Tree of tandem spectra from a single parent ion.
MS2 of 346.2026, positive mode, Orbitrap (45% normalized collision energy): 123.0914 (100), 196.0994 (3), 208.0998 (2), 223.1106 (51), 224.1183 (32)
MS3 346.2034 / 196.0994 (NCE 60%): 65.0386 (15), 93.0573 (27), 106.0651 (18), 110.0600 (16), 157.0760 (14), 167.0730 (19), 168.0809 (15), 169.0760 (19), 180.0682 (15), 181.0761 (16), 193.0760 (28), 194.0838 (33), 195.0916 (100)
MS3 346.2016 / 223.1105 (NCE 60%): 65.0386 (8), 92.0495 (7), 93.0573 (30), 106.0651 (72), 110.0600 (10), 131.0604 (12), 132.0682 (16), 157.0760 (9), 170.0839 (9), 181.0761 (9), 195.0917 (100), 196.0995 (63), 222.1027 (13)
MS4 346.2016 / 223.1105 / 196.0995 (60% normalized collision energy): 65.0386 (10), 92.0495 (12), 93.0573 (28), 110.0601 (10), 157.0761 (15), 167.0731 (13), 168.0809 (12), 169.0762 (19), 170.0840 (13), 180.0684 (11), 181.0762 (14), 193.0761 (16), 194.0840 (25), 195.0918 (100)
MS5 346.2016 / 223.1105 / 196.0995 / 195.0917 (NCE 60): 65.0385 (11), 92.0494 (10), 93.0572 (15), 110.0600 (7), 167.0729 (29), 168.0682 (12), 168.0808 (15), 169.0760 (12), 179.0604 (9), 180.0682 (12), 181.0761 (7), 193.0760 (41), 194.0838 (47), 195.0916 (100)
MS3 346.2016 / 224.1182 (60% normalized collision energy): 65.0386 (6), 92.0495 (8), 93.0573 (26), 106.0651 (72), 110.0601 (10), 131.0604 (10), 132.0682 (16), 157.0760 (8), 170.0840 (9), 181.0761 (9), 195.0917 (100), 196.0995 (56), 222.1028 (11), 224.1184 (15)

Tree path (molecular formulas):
C21H24N5+, minus C8H12N3 gives C13H12N2+
C21H24N5+, minus C7H11N2 gives C14H13N3+, minus CHN gives C13H12N2+, minus H gives C13H11N2+
C21H24N5+, minus C7H10N2 gives C14H14N3+
ADDUCT	[M+H]+
FORMULA	C21H23N5
SMILES	Cc1cccn2cc(-c3ccc(NC(C)c4cc(C)n(C)n4)cc3)nc12
